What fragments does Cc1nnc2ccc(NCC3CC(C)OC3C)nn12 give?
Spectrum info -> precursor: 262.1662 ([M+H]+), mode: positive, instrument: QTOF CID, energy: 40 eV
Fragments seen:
Intense, >30%: 135.0670 [C6H7N4+] 150.0779 [C6H8N5+] 162.0780 [C7H8N5+] 262.1668 [C13H20N5O+]
Moderate, 5-30%: 134.0597 149.0706 176.0940 [C8H10N5+]
Faint, <5%: 93.0450 121.0633 164.0939 [C7H10N5+] 188.0923 [C9H10N5+] 218.1411 [C11H16N5+]
CCS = 164.6
